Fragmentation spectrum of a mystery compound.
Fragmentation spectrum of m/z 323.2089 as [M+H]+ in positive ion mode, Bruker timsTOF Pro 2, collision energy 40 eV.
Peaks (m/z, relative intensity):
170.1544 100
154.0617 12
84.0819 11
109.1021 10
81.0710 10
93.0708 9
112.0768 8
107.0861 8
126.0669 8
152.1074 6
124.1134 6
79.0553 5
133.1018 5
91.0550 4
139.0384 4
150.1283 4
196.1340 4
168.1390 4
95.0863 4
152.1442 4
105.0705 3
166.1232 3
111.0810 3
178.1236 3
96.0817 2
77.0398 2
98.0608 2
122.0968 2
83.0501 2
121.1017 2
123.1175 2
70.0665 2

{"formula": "C16H26N4O3", "smiles": "COc1nn(C)cc1NC(=O)N1CCCC(C2CCOCC2)C1", "name": "N-(3-methoxy-1-methyl-1H-pyrazol-4-yl)-3-(oxan-4-yl)piperidine-1-carboxamide"}
